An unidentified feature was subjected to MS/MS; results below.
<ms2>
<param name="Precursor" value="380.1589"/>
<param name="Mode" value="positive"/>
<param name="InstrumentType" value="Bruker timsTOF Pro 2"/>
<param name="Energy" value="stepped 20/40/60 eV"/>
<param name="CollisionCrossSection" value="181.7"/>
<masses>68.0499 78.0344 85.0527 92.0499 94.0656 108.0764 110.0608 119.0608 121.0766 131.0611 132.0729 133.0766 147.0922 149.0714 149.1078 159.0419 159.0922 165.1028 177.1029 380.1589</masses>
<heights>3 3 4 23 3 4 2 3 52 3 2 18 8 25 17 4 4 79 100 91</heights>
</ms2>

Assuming [M+H]+, subtracting the adduct gives 380.1589 - 1.0073 = 379.1516 Da for the neutral.
Elemental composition C19H20F3N3O2 (+2.3 ppm, RDBE 10), picked from 95 formulas within 10 ppm.
How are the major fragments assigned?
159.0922 C10H11N2+, loss of C9H10F3NO2
159.0419 C8H6F3+, loss of C11H15N3O2
149.1078 C9H13N2+, loss of C10H8F3NO2
149.0714 C8H9N2O+, loss of C11H12F3NO
147.0922 C9H11N2+, loss of C10H10F3NO2
121.0766 C7H9N2+, loss of C12H12F3NO2
92.0499 C6H6N+, loss of C13H15F3N2O2
Proposed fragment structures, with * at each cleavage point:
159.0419 *Cc1cccc(C(F)(F)F)c1
149.0714 *CC(=O)NCc1cccnc1*
92.0499 *Cc1cccnc1*
So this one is N-{[2-(morpholin-4-yl)pyridin-3-yl]methyl}-2-[3-(trifluoromethyl)phenyl]acetamide, C19H20F3N3O2, with SMILES O=C(Cc1cccc(C(F)(F)F)c1)NCc1cccnc1N1CCOCC1.
